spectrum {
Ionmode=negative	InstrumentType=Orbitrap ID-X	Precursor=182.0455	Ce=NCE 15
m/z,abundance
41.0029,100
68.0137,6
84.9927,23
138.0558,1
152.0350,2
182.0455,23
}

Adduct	[M-H]-
Neutral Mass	183.0532
Precursor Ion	C8H8NO4-
Fragments	68.0137 C3H2NO-, 41.0029 C2HO-
Formula	C8H9NO4
Rdbe	5
Groups	carboxylic acid
Smiles	C1OCC1(C)c1nocc1C(=O)O
